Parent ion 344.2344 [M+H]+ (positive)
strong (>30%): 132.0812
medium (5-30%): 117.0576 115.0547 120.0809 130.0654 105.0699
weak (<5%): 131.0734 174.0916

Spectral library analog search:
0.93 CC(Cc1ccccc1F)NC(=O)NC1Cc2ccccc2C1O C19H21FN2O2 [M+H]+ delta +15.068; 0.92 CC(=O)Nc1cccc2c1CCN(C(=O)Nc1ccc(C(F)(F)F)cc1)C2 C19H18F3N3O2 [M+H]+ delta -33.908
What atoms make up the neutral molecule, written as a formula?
C20H29N3O2
SMILES:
CC(=O)Nc1cccc2c1CCN(C(=O)NC1CCCCCCC1)C2
MS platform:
Bruker timsTOF Pro 2
Collision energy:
60 eV
CCS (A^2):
185.4
